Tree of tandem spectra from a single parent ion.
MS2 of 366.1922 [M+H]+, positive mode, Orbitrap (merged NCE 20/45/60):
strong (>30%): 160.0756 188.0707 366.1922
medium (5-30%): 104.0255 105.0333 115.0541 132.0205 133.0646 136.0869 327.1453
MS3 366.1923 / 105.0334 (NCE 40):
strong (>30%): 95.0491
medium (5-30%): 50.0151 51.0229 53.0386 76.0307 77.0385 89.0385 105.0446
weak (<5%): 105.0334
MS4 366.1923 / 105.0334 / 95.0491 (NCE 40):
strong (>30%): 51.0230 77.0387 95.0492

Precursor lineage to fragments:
C20H24N5O2+, minus C13H19N5O gives C7H5O+
Formula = C20H23N5O2
Smiles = O=C(NC1CC1)c1ccc(C(=O)N2CCCN(c3cccnn3)CC2)cc1
